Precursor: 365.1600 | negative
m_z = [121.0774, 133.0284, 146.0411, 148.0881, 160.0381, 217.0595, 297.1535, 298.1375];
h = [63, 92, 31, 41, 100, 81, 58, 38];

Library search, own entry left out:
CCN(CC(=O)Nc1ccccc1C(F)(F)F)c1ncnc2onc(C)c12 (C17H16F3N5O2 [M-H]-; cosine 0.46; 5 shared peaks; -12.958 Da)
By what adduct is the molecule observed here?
[M-H]-
Proposed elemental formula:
C18H21F3N4O
Can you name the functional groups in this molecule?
urea; benzene ring; pyrazole; aryl fluoride
Tentative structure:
C(F)(F)c1c(NC(=O)N2CCc3cc(F)ccc3C2)cnn1CC(C)C
Instrument:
Orbitrap ID-X
Which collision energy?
NCE 45%
